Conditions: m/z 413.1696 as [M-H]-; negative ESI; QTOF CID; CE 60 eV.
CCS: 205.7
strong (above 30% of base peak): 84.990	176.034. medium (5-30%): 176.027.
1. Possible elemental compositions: C15H31FN4O4S2 (-0.5 ppm), C20H25F3N2O4 (+0.6 ppm), C18H30N4O3S2 (+2.3 ppm), C19H33ClF2O3S (-9.2 ppm); 132 CHNOPSFCl formulas within 10 ppm
2. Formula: C20H25F3N2O4
3. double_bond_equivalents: 8
4. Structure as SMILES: O=C(CC1(CC(=O)N2CCOCC2)CCCC1)Nc1ccc(OC(F)(F)F)cc1
